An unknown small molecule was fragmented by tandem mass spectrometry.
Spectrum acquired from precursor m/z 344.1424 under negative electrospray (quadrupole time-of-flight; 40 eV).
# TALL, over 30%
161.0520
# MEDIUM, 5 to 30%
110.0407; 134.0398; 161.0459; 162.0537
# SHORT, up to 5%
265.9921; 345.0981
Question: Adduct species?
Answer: [M-H]-
Question: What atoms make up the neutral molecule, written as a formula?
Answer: C18H20FN3O3
Question: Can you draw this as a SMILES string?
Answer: O=C(O)CC1CCCN(C(=O)c2ccn(-c3ccc(F)cc3)n2)CC1
Question: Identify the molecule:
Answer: 2-{1-[1-(4-fluorophenyl)-1H-pyrazole-3-carbonyl]azepan-4-yl}acetic acid
